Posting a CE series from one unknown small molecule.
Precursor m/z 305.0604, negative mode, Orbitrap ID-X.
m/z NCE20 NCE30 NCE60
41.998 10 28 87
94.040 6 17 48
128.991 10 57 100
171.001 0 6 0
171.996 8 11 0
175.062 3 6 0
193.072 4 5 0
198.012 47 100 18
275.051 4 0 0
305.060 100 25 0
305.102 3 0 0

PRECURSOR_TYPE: [M-H]-
Which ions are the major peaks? 41.998 CNO-
Neutral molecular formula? C14H12ClFN4O
What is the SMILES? O=C(NC1CN(c2cnccn2)C1)c1cc(F)cc(Cl)c1
